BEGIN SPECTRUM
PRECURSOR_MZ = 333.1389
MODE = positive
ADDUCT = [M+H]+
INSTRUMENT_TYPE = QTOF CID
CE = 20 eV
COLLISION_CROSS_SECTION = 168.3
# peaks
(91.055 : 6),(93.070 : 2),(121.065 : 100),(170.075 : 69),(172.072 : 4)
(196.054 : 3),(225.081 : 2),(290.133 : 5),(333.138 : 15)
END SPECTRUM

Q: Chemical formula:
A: C16H20N4O2S
Q: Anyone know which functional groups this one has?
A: methoxy, aniline nitrogen, urea, benzene ring, piperazine, thiazole
Q: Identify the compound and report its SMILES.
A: COc1ccccc1CNC(=O)N1CCN(c2nccs2)CC1
